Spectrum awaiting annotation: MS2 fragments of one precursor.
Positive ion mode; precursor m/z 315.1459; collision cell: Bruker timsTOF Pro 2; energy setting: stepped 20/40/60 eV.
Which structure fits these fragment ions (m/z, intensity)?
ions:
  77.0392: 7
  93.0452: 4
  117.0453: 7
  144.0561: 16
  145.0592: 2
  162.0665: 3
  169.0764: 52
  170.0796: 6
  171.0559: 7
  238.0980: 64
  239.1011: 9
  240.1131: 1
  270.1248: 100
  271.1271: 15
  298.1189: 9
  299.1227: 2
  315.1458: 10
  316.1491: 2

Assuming [M+H]+, subtracting the adduct gives 315.1459 - 1.0073 = 314.1386 Da for the neutral.
Mass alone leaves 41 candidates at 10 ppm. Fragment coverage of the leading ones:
C16H18N4O3 +2.3 ppm, 90%
C11H19ClN8O +5.1 ppm, 66%
C10H19N8O2P +5.6 ppm, 92%
Equal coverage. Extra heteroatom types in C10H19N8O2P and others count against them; C16H18N4O3 stands (+2.3 ppm, RDBE 10).
With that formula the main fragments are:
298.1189 C16H16N3O3+, loss of ammonia (H3N)
270.1248 C15H16N3O2+, loss of formamide (or NH3 + CO) (CH3NO)
238.0980 C14H12N3O+, loss of C2H7NO2
171.0559 C10H7N2O+, loss of C6H12N2O2
144.0561 C8H6N3+, loss of C8H13NO3
93.0452 C5H5N2+, loss of C11H14N2O3
77.0392 C6H5+, loss of C10H14N4O3; phenyl
Match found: C16H18N4O3 / COC1CC(C(N)=O)N(c2nccc(Oc3ccccc3)n2)C1
